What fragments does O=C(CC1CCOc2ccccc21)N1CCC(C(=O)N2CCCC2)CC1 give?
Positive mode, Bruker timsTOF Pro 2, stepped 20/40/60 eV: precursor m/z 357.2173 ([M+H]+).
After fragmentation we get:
strong (>30%): 183.1498 [C10H19N2O+] 357.2181 [C21H29N2O3+]
medium (5-30%): 72.0823 [C4H10N+] 84.0819 [C5H10N+] 105.0710 [C8H9+] 112.0767 [C6H10NO+] 133.0658 [C9H9O+]
weak (<5%): 131.0502 [C9H7O+]
Ion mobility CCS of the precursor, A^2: 187.4
